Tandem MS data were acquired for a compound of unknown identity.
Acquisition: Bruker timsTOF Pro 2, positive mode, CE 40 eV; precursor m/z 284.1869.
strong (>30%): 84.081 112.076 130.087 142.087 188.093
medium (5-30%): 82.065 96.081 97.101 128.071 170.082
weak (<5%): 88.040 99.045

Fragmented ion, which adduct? [M+H]+
Deduce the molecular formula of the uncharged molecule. C15H25NO4
Deduced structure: CC1CCCC(OCC(=O)N2CCC(C(=O)O)CC2)C1
Name: 1-{2-[(3-methylcyclohexyl)oxy]acetyl}piperidine-4-carboxylic acid
